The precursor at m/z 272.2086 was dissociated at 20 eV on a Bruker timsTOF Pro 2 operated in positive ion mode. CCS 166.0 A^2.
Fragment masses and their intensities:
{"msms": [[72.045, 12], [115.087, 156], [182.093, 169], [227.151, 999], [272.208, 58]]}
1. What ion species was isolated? [M+H]+
2. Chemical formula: C12H25N5O2
3. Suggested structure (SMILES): CN(C)C(=O)NCCN1CCN(C(=O)N(C)C)CC1
